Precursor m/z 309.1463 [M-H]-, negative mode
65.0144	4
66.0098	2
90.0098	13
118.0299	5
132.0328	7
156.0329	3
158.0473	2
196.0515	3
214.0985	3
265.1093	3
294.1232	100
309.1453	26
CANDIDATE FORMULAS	C15H28ClFOS (+0.8 ppm), C16H18N6O (-2.0 ppm), C11H18F4N6 (+2.2 ppm), C15H22N2O5 (+2.3 ppm); 16 CHNOPSFCl formulas within 5 ppm
FORMULA	C16H18N6O
SMILES	n1c(N2CCCC2)nc2[nH]ncc2c1Nc1ccc(OC)cc1
INSTRUMENT	Orbitrap ID-X, MSn scans merged into one pseudo-MS2
COLLISION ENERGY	merged NCE 20/40/45/60
